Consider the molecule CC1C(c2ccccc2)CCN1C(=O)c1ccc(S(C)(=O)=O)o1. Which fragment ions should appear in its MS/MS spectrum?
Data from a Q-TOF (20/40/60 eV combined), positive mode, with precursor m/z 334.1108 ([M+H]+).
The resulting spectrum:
334.1113 100 C17H20NO4S+
172.9913 65 C6H5O4S+
145.1022 45 C11H13+
117.0706 28 C9H9+
111.0084 26
91.0549 24 C7H7+
202.0177 16 C7H8NO4S+
105.0708 14 C8H9+
130.0783 12 C10H10+
115.0550 12 C9H7+
82.0050 8
129.0704 7 C10H9+
128.0628 5 C10H8+
143.0861 5 C11H11+
103.0550 4 C8H7+
190.0179 4 C6H8NO4S+
